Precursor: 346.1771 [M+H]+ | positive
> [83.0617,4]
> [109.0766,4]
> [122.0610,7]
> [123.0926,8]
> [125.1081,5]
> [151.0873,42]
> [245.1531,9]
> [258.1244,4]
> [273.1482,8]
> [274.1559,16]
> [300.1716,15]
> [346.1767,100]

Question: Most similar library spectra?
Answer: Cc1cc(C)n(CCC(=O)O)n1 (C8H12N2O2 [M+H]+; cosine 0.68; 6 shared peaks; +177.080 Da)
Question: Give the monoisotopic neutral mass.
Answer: 345.1689
Question: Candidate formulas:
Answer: C11H20F5N7 (-0.6 ppm), C10H25ClFN7O3 (+2.0 ppm), C9H25FN7O4P (+2.5 ppm), C18H23N3O4 (+2.8 ppm); 48 CHNOPSFCl formulas within 10 ppm
Question: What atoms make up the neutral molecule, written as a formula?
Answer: C18H23N3O4
Question: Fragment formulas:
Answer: 300.1716 C17H22N3O2+; 274.1559 C15H20N3O2+; 151.0873 C8H11N2O+; 123.0926 C7H11N2+; 122.0610 C7H8NO+
Question: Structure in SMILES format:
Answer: Cc1ccc(NC(=O)c2cc(C(C)C)nn2C)cc1OC(C)C(=O)O
Question: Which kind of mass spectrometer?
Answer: Bruker timsTOF Pro 2
Question: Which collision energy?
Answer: stepped 20/40/60 eV
Question: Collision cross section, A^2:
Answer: 176.6
